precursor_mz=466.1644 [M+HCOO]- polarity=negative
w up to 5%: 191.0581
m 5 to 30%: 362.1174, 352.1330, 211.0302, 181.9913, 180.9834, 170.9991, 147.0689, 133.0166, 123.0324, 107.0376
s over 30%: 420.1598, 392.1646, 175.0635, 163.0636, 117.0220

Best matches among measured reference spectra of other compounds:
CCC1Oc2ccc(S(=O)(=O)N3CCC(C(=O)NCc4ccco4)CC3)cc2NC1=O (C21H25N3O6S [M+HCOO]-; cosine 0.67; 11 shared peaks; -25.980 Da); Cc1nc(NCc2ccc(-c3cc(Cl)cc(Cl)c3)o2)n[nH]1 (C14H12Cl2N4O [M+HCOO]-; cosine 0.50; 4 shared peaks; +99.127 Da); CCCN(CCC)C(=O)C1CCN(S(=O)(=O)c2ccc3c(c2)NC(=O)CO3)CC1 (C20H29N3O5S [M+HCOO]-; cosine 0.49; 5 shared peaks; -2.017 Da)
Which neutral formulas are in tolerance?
C13H30ClF2N7S2 (+0.3 ppm), C23H23F4NO2 (-0.7 ppm), C14H25F5N5O2P (-1.0 ppm), C20H27N3O5S (-2.2 ppm), C17H29Cl2F4N3 (-3.0 ppm); 74 CHNOPSFCl formulas within 5 ppm
Best-fit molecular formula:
C20H27N3O5S
Note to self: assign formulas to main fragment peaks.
420.1598 C20H26N3O5S-, 392.1646 C19H26N3O4S-, 175.0635 C10H9NO2-, 163.0636 C9H9NO2-, 117.0220 C7H3NO-
What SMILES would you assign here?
O1c2ccc(S(=O)(=O)N3CCC(C(=O)N4CCCC4)CC3)cc2NC(=O)C1CC
Proper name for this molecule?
2-ETHYL-6-{[4-(PYRROLIDINE-1-CARBONYL)PIPERIDIN-1-YL]SULFONYL}-3,4-DIHYDRO-2H-1,4-BENZOXAZIN-3-ONE
MS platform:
Orbitrap ID-X, MSn scans merged into one pseudo-MS2
Collision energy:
merged NCE 15/20/40/60
